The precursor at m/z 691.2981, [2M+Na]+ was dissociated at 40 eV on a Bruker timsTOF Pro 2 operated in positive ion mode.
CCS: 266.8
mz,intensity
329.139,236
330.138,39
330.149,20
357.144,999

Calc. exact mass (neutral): 334.1542
State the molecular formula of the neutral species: C18H18N6O
